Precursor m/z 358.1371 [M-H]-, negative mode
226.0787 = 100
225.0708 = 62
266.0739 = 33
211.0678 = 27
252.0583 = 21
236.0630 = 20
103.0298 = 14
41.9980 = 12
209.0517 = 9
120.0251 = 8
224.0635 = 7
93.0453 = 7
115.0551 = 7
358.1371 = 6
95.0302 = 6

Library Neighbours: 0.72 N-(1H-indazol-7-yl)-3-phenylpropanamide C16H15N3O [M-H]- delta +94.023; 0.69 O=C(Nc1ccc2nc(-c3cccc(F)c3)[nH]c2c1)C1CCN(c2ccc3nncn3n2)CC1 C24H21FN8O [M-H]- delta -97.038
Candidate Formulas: C15H31Cl2NO2S (-2.4 ppm), C22H18FN3O (+2.7 ppm), C11H26FN5O3S2 (-4.8 ppm); 37 CHNOPSFCl formulas within 5 ppm
Formula: C22H18FN3O
Fragments: 266.0739 C15H9FN3O-, 226.0787 C13H9FN3-, 211.0678 C13H8FN2-
Smiles: O=C(CCc1ccccc1)Nc1c(-c2ccc(F)cc2)nc2ccccn12
Instrument: Orbitrap ID-X
Collision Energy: NCE 60%
